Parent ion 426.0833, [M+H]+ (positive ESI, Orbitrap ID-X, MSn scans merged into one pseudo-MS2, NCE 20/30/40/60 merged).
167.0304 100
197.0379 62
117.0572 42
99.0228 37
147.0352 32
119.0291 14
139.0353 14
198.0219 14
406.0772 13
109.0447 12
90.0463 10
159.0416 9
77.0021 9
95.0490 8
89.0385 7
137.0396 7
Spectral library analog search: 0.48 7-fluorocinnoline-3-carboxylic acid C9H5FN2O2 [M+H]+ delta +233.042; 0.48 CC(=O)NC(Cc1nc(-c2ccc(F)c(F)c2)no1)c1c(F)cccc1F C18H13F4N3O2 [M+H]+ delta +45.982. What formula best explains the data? C17H14F3N5O3S. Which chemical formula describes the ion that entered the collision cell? C17H15F3N5O3S+. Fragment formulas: 167.0304 C9H5F2O+, 119.0291 C8H4F+, 99.0228 C8H3+. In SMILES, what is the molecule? Cn1nnnc1-c1cccc(S(=O)(=O)NC(=O)Cc2ccc(C(F)(F)F)cc2)c1.
